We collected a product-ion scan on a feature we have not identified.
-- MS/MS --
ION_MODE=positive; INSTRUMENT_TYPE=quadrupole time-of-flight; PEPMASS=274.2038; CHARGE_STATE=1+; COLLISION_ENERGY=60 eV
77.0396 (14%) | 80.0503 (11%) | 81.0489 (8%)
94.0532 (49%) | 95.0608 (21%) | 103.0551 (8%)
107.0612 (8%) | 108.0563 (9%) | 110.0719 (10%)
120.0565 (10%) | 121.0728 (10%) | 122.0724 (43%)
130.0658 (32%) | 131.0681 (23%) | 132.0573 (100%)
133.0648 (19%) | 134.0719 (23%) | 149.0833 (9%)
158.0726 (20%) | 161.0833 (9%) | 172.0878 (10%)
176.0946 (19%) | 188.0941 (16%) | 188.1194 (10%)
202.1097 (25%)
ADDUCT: [M+H]+
FORMULA: C15H23N5
SMILES: Cc1cc(Nc2cnn(CC(C)C)c2C(C)C)ncn1
NAME: 6-methyl-N-[1-(2-methylpropyl)-5-(propan-2-yl)-1H-pyrazol-4-yl]pyrimidin-4-amine
